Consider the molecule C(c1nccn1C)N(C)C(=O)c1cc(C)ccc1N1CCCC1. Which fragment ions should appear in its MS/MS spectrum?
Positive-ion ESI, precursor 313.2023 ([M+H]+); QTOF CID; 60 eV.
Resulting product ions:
5–30 %: 91.0545 / 144.0822 / 146.0604 / 168.0812 | > 30 %: 128.0624 / 154.0659 / 155.0732 / 170.0970
CCS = 169.7
